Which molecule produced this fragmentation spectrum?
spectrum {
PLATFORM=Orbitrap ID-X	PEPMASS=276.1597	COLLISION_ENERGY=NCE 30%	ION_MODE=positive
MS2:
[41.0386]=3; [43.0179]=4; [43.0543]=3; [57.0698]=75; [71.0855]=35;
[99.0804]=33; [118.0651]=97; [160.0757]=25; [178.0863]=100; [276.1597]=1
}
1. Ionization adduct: [M+H]+
2. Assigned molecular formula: C16H21NO3
3. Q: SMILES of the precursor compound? CC(C)(C)CC(=O)N1CC(CC(=O)O)c2ccccc21
